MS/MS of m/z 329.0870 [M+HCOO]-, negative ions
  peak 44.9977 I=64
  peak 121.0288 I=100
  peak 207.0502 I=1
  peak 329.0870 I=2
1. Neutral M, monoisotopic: 284.0896
2. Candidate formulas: C10H8N10O (+1.9 ppm), C11H18F2O4S (-2.1 ppm), C13H16O7 (-2.8 ppm), C8H13N8O2P (-3.9 ppm); 17 CHNOPSFCl formulas within 5 ppm
3. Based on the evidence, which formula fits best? C13H16O7
4. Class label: Organic oxygen compounds / Organooxygen compounds
5. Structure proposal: O=Cc1ccccc1OC1OC(CO)C(O)C(O)C1O
6. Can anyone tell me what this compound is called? Helicin
7. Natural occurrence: Crepis foetida
8. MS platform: Orbitrap ID-X
9. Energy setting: NCE 20
